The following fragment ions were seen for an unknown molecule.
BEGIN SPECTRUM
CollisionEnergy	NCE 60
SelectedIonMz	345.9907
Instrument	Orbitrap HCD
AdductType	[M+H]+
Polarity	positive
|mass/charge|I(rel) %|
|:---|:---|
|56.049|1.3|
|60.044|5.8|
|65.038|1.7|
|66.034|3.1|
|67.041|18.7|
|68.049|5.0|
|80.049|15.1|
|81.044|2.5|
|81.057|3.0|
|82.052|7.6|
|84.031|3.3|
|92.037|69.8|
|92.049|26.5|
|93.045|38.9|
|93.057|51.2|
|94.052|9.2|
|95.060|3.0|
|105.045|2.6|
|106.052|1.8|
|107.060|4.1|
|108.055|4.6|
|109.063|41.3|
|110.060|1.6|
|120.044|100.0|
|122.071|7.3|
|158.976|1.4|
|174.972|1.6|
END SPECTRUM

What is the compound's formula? C13H10Cl3N3O2. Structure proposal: O=C(COc1c(Cl)cc(Cl)cc1Cl)NN=Cc1ccc[nH]1.
